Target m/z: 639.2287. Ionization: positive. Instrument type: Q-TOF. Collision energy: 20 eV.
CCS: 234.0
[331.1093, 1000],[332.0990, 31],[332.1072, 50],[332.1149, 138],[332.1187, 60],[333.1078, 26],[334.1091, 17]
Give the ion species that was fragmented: [2M+Na]+. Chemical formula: C15H20N2O3S.
